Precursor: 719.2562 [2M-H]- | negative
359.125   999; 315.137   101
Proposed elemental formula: C18H20N2O6
What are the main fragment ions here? 359.125 C18H19N2O6-, 315.137 C17H19N2O4-
Proposed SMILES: COc1cc2c(cc1OC)C(CC(=O)O)N(C(=O)c1cc(C)no1)CC2
Identify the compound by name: 2-[6,7-dimethoxy-2-(3-methyl-1,2-oxazole-5-carbonyl)-1,2,3,4-tetrahydroisoquinolin-1-yl]acetic acid
Instrument: Bruker timsTOF Pro 2
Energy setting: stepped 20/40/60 eV
CCS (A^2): 255.3
